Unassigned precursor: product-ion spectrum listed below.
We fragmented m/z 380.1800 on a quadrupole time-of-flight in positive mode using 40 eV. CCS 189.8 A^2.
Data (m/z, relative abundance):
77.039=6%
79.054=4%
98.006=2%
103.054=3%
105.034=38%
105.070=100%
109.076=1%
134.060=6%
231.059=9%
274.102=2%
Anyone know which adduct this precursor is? [M+H]+
Molecular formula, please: C22H25N3OS
Contained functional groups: amide, tertiary amine, benzene ring, thiazole
Top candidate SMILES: CCN(Cc1csc(CNC(=O)c2ccccc2)n1)Cc1ccccc1C
Identify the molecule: N-{[4-({ethyl[(2-methylphenyl)methyl]amino}methyl)-1,3-thiazol-2-yl]methyl}benzamide
